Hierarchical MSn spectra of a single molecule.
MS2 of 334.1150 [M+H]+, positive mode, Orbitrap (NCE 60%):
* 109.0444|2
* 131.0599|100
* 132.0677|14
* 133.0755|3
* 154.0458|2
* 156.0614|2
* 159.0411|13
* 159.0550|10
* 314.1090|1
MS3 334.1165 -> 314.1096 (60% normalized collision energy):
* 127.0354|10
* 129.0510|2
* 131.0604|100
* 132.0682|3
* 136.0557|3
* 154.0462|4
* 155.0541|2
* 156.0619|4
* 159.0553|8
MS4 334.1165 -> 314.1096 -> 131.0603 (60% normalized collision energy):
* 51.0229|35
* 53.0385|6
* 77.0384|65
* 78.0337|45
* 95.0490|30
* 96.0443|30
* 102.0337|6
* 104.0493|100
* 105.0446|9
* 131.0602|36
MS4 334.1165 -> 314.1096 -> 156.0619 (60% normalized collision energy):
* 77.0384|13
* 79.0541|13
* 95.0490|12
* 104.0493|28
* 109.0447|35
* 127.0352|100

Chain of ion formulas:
C17H15F3N3O+ -(FH)-> C17H14F2N3O+ -(C9H7F2NO)-> C8H7N2+
C17H15F3N3O+ -(FH)-> C17H14F2N3O+ -(C9H6N2O)-> C8H8F2N+
formula: C17H14F3N3O
smiles: O=C(Cc1c[nH]c2ncccc12)NCc1ccc(C(F)(F)F)cc1
name: 2-{1H-PYRROLO[2,3-B]PYRIDIN-3-YL}-N-{[4-(TRIFLUOROMETHYL)PHENYL]METHYL}ACETAMIDE
